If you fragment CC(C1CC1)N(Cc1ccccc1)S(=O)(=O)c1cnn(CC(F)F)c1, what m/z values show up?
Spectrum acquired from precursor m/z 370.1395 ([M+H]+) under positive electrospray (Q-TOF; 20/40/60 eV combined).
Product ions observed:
91.055(100); 92.031(5); 106.065(4); 117.071(2); 132.049(4); 133.057(8); 195.004(26); 224.031(9); 302.078(47); 370.140(50)
Collision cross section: 178.4
